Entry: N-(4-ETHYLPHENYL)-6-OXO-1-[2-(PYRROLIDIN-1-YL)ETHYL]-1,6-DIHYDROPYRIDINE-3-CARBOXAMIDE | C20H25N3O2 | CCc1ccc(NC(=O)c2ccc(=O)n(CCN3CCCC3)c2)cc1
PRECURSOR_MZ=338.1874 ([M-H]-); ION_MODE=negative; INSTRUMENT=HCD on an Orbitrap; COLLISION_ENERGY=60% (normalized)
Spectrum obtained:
- +++, >30%: 94.0293
- ++, 5-30%: 120.0449, 92.0500, 41.9981, 241.0975
- +, <5%: 80.0500, 191.1184, 107.0371
